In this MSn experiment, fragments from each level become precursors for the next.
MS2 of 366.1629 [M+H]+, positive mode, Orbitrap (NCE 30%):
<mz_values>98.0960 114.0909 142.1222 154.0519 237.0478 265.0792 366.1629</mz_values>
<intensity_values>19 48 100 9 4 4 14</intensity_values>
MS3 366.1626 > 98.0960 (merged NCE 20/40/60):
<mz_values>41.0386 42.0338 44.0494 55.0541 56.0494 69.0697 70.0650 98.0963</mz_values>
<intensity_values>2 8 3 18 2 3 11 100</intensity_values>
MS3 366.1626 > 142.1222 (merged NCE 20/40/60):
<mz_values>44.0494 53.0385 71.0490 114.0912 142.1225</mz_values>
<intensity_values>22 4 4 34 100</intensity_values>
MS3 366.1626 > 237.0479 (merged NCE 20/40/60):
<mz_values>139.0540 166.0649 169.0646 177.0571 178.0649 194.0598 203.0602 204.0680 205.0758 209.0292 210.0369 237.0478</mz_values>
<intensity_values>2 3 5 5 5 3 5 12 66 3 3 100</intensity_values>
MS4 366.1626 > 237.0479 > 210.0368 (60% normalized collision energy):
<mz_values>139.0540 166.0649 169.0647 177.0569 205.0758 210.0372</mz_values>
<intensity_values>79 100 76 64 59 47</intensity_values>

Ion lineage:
C21H24N3OS+ -(C15H12N2OS)-> C6H12N+
C21H24N3OS+ -(C13H8N2S)-> C8H16NO+
C21H24N3OS+ -(C7H15NO)-> C14H9N2S+ -(CHN)-> C13H8NS+
FORMULA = C21H23N3OS
SMILES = N#Cc1ccc2c(c1)N(CCCN1CCC(O)CC1)c1ccccc1S2
NAME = periciazine
